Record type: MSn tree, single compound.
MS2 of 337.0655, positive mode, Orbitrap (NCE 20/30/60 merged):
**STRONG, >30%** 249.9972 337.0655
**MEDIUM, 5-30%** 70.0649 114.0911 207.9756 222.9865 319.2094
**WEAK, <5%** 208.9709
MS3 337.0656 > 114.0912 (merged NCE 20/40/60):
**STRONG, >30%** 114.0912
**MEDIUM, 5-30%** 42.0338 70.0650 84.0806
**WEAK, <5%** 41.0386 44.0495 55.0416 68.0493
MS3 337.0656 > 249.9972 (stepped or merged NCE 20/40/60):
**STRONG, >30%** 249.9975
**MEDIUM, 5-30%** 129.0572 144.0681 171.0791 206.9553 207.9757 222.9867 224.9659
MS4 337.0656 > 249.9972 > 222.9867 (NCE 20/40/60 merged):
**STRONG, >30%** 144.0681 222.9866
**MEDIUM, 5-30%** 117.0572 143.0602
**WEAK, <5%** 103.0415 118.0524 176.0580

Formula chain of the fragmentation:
C14H18BrN4O+ -(C8H6BrN3)-> C6H12NO+
C14H18BrN4O+ -(C4H9NO)-> C10H9BrN3+ -(CHN)-> C9H8BrN2+
{"adduct": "[M+H]+", "formula": "C14H17BrN4O", "smiles": "Brc1ccc2nc(NCCN3CCOCC3)ncc2c1", "name": "6-bromo-N-[2-(morpholin-4-yl)ethyl]quinazolin-2-amine"}
